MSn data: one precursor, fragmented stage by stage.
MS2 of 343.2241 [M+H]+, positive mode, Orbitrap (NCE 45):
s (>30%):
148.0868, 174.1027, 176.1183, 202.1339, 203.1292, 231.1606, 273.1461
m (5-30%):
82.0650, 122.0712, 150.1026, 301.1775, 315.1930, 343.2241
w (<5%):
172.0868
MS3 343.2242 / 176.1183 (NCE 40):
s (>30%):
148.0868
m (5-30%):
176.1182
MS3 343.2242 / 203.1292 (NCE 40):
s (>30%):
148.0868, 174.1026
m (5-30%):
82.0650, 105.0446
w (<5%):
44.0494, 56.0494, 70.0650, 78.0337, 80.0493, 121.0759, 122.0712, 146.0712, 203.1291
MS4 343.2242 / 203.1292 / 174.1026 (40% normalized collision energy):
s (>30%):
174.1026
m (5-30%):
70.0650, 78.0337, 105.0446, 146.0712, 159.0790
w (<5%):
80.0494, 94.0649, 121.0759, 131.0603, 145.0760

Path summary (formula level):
C18H27N6O+, minus C8H13N3O gives C10H14N3+
C18H27N6O+, minus C7H12N2O gives C11H15N4+, minus CH3N gives C10H12N3+
{"formula": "C18H26N6O", "smiles": "CC(C)c1noc(CN2CCN(c3cc(C4CCC4)ncn3)CC2)n1"}
